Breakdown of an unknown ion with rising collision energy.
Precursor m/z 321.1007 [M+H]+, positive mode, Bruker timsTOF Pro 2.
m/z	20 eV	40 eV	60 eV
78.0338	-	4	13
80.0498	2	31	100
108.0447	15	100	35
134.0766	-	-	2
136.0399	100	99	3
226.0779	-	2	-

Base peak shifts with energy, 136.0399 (C7H6NO2+) first, then 80.0498 (C5H6N+) at the top of the ramp.
Suggest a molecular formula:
C16H17ClN2O3
Proposed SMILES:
CC(CNC(=O)Cn1ccccc1=O)Oc1ccc(Cl)cc1
Molecule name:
N-[2-(4-chlorophenoxy)propyl]-2-(2-oxo-1,2-dihydropyridin-1-yl)acetamide
